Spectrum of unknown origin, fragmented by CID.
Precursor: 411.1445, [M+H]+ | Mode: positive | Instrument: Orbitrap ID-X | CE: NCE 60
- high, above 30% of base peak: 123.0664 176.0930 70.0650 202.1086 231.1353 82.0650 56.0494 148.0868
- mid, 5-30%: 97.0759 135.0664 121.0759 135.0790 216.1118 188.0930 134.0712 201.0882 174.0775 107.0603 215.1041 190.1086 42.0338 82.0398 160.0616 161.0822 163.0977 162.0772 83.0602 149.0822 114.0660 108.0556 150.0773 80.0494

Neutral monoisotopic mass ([M+H]+): 411.1445 - 1.0073 = 410.1372 Da
Accurate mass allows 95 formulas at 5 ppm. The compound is C19H19ClN8O (+0.5 ppm, 14 rings plus double bonds).
Taking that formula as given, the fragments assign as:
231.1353 C11H15N6+, loss of C8H5ClN2O
216.1118 C10H12N6+, loss of C9H8ClN2O
202.1086 C10H12N5+, loss of C9H8ClN3O
176.0930 C8H10N5+, loss of C11H10ClN3O
135.0664 C6H7N4+, loss of C13H13ClN4O
97.0759 C5H9N2+, loss of C14H11ClN6O
82.0650 C5H8N+, loss of C14H12ClN7O
70.0650 C4H8N+, loss of C15H12ClN7O
56.0494 C3H6N+, loss of C16H14ClN7O
In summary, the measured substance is Cc1nc2cncc(N3CCN(Cc4nc5ccc(Cl)cc5c(=O)[nH]4)CC3)n2n1, of composition C19H19ClN8O.
